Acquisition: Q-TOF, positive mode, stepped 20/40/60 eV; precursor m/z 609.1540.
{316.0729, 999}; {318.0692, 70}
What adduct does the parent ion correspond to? [2M+Na]+
Calc. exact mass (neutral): 293.0834
Formula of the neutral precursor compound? C13H15N3O3S
